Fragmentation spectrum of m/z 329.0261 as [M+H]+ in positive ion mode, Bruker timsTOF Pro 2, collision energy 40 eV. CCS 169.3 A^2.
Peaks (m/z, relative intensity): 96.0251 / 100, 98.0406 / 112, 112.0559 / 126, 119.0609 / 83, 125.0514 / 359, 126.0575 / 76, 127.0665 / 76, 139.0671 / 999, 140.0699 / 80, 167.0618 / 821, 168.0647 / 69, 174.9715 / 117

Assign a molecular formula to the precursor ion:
C14H12Cl2FN2O2+
What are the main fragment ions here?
167.0618 C8H8FN2O+, 139.0671 C7H8FN2+, 125.0514 C6H6FN2+
Neutral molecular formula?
C14H11Cl2FN2O2
RDBE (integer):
9
Give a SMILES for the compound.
C(=O)(COc1ccc(Cl)cc1Cl)N(C)c1ncccc1F
Chemical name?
2-(2,4-dichlorophenoxy)-N-(3-fluoropyridin-2-yl)-N-methylacetamide
